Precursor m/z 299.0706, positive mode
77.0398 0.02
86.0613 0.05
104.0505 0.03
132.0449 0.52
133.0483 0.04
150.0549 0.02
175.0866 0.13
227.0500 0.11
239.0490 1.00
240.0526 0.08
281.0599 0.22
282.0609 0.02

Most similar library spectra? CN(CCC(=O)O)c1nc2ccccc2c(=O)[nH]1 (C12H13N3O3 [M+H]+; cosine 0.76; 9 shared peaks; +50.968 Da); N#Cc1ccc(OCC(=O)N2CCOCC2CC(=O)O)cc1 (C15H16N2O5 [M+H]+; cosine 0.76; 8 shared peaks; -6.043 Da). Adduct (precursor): [M+H]+. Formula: C12H14N2O5S. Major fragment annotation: 281.0599 C12H13N2O4S+, 239.0490 C10H11N2O3S+, 227.0500 C9H11N2O3S+, 132.0449 C8H6NO+, 86.0613 C4H8NO+. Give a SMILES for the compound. CN(CCC(=O)O)S(=O)(=O)Cc1noc2ccccc12. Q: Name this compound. 3-[N-methyl(1,2-benzoxazol-3-yl)methanesulfonamido]propanoic acid. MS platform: Bruker timsTOF Pro 2. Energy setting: 20 eV. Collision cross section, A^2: 158.9.
